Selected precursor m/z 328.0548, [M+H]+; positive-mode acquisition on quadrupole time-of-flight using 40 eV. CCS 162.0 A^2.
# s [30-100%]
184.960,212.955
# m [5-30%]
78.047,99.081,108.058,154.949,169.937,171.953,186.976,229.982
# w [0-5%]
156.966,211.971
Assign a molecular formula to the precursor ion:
C14H19BrNO3+
Label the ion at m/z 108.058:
C7H8O+
What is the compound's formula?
C14H18BrNO3
Functional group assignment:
amide; methoxy; benzene ring; aryl bromide
Which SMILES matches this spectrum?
COc1ccc(Br)c(C(=O)NC2(C)CCCOC2)c1
